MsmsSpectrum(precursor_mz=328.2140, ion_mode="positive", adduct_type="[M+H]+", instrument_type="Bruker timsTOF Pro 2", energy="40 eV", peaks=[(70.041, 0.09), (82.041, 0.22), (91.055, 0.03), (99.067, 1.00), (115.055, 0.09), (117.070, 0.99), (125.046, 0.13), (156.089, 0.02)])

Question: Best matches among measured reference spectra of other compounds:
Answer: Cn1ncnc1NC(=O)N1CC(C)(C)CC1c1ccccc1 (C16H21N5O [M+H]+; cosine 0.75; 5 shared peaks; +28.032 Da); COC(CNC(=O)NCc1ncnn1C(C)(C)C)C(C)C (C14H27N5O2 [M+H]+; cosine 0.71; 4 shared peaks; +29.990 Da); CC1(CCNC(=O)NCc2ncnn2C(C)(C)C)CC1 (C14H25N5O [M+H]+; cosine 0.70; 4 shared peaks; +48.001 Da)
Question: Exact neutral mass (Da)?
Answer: 327.2059
Question: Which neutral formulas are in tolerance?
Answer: C15H26FN5O2 (-1.0 ppm), C18H25N5O (+2.5 ppm), C17H30ClN3O (-3.1 ppm), C15H29N5OS (-7.8 ppm); 17 CHNOPSFCl formulas within 10 ppm
Question: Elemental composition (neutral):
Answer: C18H25N5O
Question: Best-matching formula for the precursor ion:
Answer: C18H26N5O+
Question: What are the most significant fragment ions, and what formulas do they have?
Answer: 117.070 C9H9+; 99.067 C3H7N4+; 82.041 C3H4N3+
Question: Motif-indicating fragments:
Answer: 91.055 = benzyl/tropylium
Question: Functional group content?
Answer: urea; benzene ring
Question: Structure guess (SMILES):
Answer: CN(C(=O)NCc1ncnn1C(C)(C)C)C1CCc2ccccc21
